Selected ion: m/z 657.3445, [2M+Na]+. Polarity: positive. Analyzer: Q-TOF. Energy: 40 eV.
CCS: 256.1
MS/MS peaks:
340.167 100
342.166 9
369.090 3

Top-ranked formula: C14H27N3O3S
